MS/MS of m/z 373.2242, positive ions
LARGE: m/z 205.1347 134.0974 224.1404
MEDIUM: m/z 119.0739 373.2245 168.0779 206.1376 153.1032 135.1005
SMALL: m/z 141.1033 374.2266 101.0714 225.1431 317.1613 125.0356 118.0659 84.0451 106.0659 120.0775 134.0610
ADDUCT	[M+H]+
NEUTRAL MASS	372.2161
CANDIDATE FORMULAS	C20H28N4O3 (+2.1 ppm), C17H35ClF2N2S (-2.2 ppm), C19H33ClN2O3 (-2.8 ppm), C12H33ClN8OS (-4.7 ppm); 49 CHNOPSFCl formulas within 10 ppm
FORMULA	C20H28N4O3
FRAGMENTS	224.1404 C11H18N3O2+; 205.1347 C12H17N2O+; 168.0779 C7H10N3O2+; 153.1032 C8H13N2O+; 141.1033 C7H13N2O+; 134.0974 C9H12N+; 119.0739 C8H9N+; 101.0714 C4H9N2O+
SMILES	CCc1ccccc1NC(=O)CN(C)CC(=O)Nc1cc(C(C)(C)C)no1
INSTRUMENT	Bruker timsTOF Pro 2
COLLISION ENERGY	stepped 20/40/60 eV
CCS	201.8
